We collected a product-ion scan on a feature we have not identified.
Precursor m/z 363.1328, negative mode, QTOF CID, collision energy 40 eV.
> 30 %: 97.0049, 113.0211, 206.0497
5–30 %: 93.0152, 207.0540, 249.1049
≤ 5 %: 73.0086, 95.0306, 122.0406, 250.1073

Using [M-H]-, the arithmetic 363.1328 + 1.0073 gives 364.1401 Da for M.
92 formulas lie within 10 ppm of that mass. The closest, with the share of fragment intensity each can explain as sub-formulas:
C19H19F3N2O2 +0.6 ppm, 100%
C14H17FN8O3 -1.9 ppm, 100%
C16H20F4N2O3 -2.6 ppm, 100%
Explained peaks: C19H19F3N2O2 ties C14H17FN8O3. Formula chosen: C19H19F3N2O2 (+0.6 ppm, RDBE 10).
Proposed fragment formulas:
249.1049 C13H14FN2O2-, loss of C6H4F2
206.0497 C10H7FN2O2-, loss of C9H11F2
113.0211 C6H3F2-, loss of C13H15FN2O2
Rough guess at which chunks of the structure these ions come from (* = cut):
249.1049 *C(=O)NC(C(=O)NCc1ccc(F)cc1)C(C)C
206.0497 *C(=O)NC(*)C(=O)NCc1ccc(F)cc1
113.0211 *c1c(F)cccc1F
The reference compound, CC(C)C(NC(=O)c1c(F)cccc1F)C(=O)NCc1ccc(F)cc1, has the formula C19H19F3N2O2.
